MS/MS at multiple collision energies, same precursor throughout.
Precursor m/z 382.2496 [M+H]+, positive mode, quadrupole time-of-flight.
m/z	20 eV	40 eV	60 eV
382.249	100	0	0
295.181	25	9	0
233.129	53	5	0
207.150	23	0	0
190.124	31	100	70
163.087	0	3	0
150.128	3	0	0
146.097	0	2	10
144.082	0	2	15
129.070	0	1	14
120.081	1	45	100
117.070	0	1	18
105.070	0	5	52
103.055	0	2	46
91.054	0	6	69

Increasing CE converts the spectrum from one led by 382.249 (C23H32N3O2+) to one led by 120.081 (C8H10N+).
Q: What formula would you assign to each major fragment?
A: 295.181 C19H23N2O+; 233.129 C13H17N2O2+; 207.150 C12H19N2O+; 190.124 C12H16NO+; 144.082 C10H10N+; 129.070 C10H9+; 120.081 C8H10N+; 117.070 C9H9+
Q: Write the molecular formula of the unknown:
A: C23H31N3O2
Q: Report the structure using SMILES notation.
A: CC(CCc1ccccc1)NC(=O)NC(CN1CCOCC1)c1ccccc1
Q: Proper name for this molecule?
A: 1-[2-(morpholin-4-yl)-1-phenylethyl]-3-(4-phenylbutan-2-yl)urea
